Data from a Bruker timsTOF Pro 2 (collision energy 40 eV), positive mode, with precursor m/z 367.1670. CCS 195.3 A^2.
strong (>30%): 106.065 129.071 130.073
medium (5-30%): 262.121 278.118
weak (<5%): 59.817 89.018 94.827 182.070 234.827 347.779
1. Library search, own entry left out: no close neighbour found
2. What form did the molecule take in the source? [M+H]+
3. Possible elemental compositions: C17H29F2O2PS (+0.9 ppm), C21H22N2O4 (+4.8 ppm), C19H22N6S (-8.0 ppm), C13H21F3N6O3 (-8.2 ppm); 80 CHNOPSFCl formulas within 10 ppm
4. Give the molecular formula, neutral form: C21H22N2O4
5. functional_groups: carboxylic acid, amide, benzene ring
6. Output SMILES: c1cccc2c1CC(CC(=O)Nc1ccc(CNC(C)=O)cc1)(C(=O)O)C2
